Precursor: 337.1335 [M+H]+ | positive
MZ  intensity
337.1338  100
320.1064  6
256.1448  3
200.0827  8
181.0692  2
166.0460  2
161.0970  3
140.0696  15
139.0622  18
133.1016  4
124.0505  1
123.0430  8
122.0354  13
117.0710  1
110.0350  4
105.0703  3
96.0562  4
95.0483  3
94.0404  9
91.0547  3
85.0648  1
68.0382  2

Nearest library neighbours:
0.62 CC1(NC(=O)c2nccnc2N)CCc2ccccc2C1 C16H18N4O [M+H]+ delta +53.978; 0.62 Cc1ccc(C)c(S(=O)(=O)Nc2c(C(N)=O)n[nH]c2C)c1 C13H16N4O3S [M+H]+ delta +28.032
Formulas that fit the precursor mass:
C15H20N4O3S (+1.8 ppm), C13H22F2N4S2 (+2.5 ppm), C14H22ClFN2O4 (+3.0 ppm), C11H16N10OS (+9.8 ppm); 66 CHNOPSFCl formulas within 10 ppm
Which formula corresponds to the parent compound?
C15H20N4O3S
Which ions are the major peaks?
320.1064 C15H18N3O3S+, 139.0622 C5H7N4O+, 133.1016 C10H13+, 122.0354 C5H4N3O+, 110.0350 C4H4N3O+, 96.0562 C4H6N3+, 94.0404 C4H4N3+
What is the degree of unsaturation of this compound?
8
SMILES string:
Cn1ncc(NS(=O)(=O)c2ccc(C(C)(C)C)cc2)c1C(N)=O
MS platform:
Bruker timsTOF Pro 2
Collision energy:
20/40/60 eV combined
Collision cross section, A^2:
267.0
